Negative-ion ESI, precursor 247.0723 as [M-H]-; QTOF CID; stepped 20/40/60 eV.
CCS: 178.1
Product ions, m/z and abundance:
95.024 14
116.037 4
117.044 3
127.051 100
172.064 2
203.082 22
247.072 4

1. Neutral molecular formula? C12H12N2O4
2. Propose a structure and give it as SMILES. COCCc1nc(-c2ccc(C(=O)O)cc2)no1
